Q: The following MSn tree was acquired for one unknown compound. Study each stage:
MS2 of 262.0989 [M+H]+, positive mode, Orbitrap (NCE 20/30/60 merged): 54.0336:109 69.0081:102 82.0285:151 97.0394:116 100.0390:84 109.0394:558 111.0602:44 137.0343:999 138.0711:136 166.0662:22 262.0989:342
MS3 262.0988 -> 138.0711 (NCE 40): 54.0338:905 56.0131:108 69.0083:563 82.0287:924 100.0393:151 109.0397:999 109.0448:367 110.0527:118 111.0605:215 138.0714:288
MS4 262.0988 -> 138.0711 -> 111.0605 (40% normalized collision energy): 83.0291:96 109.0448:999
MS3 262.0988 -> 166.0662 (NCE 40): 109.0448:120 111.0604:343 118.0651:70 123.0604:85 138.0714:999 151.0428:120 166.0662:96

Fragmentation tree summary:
C13H13FN3O2+ -(C5H4N2O2)-> C8H9FN+ -(CHN)-> C7H8F+
C13H13FN3O2+ -(C4H4N2O)-> C9H9FNO+
formula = C13H12FN3O2
smiles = Cc1cc(NC(=O)Cn2cccnc2=O)ccc1F
